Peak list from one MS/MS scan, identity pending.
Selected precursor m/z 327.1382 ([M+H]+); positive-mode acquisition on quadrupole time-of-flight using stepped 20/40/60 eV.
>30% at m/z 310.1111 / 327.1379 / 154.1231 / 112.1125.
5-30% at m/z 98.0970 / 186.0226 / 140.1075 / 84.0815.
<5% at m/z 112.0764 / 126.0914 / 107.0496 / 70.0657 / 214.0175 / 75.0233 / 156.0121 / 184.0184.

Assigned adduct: [M+H]+. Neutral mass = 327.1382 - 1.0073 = 326.1309 Da.
Mass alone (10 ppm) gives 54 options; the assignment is C15H22N2O4S, error +2.7 ppm, RDBE 6.
Consistent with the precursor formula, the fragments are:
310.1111 C15H20NO4S+, loss of ammonia (H3N)
186.0226 C7H8NO3S+, loss of C8H15NO
154.1231 C9H16NO+, loss of C6H7NO3S
140.1075 C8H14NO+, loss of C7H9NO3S
126.0914 C7H12NO+, loss of C8H11NO3S
112.1125 C7H14N+, loss of C8H9NO4S
112.0764 C6H10NO+, loss of C9H13NO3S
98.0970 C6H12N+, loss of C9H11NO4S
84.0815 C5H10N+, loss of C10H13NO4S; tetrahydropyridinium (piperidine type)
What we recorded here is 4-[2-(2,6-dimethylpiperidin-1-yl)-2-oxoethoxy]benzene-1-sulfonamide, with formula C15H22N2O4S and SMILES CC1CCCC(C)N1C(=O)COc1ccc(S(N)(=O)=O)cc1.
Alternative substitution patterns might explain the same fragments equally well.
